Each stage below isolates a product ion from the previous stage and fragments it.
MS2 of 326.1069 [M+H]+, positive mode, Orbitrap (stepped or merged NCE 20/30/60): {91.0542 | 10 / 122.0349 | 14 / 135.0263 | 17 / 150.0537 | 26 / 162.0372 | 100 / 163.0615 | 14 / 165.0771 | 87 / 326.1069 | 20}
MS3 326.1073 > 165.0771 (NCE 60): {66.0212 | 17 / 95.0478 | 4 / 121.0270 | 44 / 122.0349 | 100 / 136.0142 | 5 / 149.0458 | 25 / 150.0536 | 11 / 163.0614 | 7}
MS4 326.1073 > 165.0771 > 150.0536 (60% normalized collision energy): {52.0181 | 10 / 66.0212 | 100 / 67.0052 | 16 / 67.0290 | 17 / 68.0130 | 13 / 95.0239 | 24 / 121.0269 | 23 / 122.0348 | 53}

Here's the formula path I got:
C16H16N5OS+ -(C9H7NS)-> C7H9N4O+ -(CH3)-> C6H6N4O+
1. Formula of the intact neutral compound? C16H15N5OS
2. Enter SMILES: CN(C)c1ncc(NC(=O)c2nc(-c3ccccc3)cs2)cn1
